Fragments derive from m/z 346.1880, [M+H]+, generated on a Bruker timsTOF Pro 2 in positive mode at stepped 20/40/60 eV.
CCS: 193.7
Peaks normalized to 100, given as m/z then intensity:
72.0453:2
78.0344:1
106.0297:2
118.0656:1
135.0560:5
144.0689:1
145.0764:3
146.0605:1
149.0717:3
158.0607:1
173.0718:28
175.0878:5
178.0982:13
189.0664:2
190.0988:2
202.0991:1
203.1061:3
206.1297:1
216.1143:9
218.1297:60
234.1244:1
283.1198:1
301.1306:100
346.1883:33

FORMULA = C17H23N5O3
GROUPS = amide; alcohol; aniline nitrogen; pyridine; pyrrolidine; pyrazole
SMILES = CCn1cc(OC2CN(c3ccc(C(=O)N(C)C)cn3)CC2O)cn1
NAME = 6-[(3R,4R)-3-[(1-ethyl-1H-pyrazol-4-yl)oxy]-4-hydroxypyrrolidin-1-yl]-N,N-dimethylpyridine-3-carboxamide
